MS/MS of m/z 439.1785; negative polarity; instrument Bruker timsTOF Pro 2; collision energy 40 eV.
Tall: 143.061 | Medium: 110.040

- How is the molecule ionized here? [M+HCOO]-
- Which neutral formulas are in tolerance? C16H30F4O4S (+0.5 ppm), C22H23FN4O2 (-0.5 ppm), C13H30Cl2F2N6O (-5.9 ppm), C11H23FN10O5 (-8.6 ppm); 99 CHNOPSFCl formulas within 10 ppm
- Give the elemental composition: C22H23FN4O2
- Proposed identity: rac-2-(5-fluoropyridin-2-yl)-N-[(1R,2R)-2-hydroxy-4-[(2-phenyl-1H-imidazol-1-yl)methyl]cyclopentyl]acetamide
- Structure, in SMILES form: O=C(Cc1ccc(F)cn1)NC1CC(Cn2ccnc2-c2ccccc2)CC1O
